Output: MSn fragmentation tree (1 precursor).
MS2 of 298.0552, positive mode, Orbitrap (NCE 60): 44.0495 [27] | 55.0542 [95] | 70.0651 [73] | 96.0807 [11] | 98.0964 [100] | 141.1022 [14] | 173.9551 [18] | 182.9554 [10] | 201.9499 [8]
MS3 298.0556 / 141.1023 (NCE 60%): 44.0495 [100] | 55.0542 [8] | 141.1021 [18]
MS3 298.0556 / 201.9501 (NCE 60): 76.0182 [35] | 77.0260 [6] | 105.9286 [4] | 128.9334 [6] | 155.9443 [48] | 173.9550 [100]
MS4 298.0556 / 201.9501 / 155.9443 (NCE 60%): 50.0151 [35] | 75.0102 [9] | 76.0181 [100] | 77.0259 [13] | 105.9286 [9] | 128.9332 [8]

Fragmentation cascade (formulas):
C12H17BrN3O+, minus C5H4BrN gives C7H13N2O+
Adduct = [M+H]+
Formula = C12H16BrN3O
Smiles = CN1CCC(NC(=O)c2ncccc2Br)CC1
Name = 3-Bromo-N-(1-methylpiperidin-4-yl)picolinamide
